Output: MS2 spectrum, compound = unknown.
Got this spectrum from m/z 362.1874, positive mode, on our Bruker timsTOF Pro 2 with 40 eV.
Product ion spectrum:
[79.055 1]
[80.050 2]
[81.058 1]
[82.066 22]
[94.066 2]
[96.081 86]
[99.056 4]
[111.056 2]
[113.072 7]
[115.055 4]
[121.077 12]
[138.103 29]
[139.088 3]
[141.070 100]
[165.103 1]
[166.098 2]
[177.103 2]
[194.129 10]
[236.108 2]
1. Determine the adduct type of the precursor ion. [M+H]+
2. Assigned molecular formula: C22H23N3O2
3. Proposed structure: c1ccc2ccccc2c1CC(=O)N1CCC2CCC21c1nnc(CC)o1
